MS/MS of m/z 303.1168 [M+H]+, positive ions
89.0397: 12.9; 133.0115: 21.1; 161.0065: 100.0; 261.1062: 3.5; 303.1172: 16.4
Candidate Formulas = C10H24Cl2N4S (-1.2 ppm), C16H18N2O2S (+2.1 ppm), C13H16F2N2O4 (+5.7 ppm), C18H16F2O2 (-7.7 ppm); 49 CHNOPSFCl formulas within 10 ppm
Formula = C16H18N2O2S
Fragments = 261.1062 C14H17N2OS+; 161.0065 C9H5OS+; 133.0115 C8H5S+
Rdbe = 9
Smiles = CC(=O)N1CCC(CNC(=O)c2csc3ccccc23)C1
Instrument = Bruker timsTOF Pro 2
Collision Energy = 20/40/60 eV combined
Ccs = 171.1
